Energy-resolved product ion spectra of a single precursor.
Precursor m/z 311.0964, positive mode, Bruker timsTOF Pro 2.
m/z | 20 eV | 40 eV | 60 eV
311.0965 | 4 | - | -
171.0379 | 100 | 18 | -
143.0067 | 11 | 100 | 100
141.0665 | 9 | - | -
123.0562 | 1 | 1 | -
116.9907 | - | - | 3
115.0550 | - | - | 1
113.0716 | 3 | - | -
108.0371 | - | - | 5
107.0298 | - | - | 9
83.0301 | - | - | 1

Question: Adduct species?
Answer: [M+H]+
Question: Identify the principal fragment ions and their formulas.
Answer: 171.0379 C9H9ClF+
Question: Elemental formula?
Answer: C15H16ClFN2O2
Question: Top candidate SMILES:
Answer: Cc1noc(C)c1NC(=O)C(C)(C)c1cccc(Cl)c1F
